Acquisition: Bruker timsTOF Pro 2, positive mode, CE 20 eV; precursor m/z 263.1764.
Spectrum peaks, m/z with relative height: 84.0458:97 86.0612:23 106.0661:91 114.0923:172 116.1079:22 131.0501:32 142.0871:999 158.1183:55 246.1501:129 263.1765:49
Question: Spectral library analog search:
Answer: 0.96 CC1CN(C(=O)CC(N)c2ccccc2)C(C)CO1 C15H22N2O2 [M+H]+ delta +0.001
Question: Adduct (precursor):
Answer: [M+H]+
Question: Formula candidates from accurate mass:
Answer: C15H22N2O2 (+3.8 ppm), C12H26N2O2S (-9.1 ppm), C8H19FN8O (+9.7 ppm); 8 CHNOPSFCl formulas within 10 ppm
Question: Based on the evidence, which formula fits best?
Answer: C15H22N2O2
Question: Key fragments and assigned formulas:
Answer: 246.1501 C15H20NO2+, 142.0871 C7H12NO2+, 114.0923 C6H12NO+, 106.0661 C7H8N+, 84.0458 C4H6NO+
Question: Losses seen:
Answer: H3N (ammonia) to 246.1501
Question: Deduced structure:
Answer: CC1CN(C(=O)CC(N)c2ccccc2)CCCO1
